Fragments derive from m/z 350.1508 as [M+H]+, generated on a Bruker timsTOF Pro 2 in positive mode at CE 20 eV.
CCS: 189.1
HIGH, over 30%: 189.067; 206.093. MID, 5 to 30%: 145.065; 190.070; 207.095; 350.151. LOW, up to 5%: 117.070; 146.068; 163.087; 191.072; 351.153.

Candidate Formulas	C15H22F3N3OS (-0.1 ppm), C14H24ClF4NO2 (+1.0 ppm), C20H19N3O3 (+2.5 ppm), C20H22ClF2N (+7.6 ppm); 65 CHNOPSFCl formulas within 10 ppm
Formula	C20H19N3O3
Fragments	206.093 C10H12N3O2+; 189.067 C10H9N2O2+; 145.065 C10H9O+
Smiles	O=C(NCCc1cc2ccccc2o1)c1ccc(N2CCNC2=O)cc1
Name	N-[2-(1-benzofuran-2-yl)ethyl]-4-(2-oxoimidazolidin-1-yl)benzamide
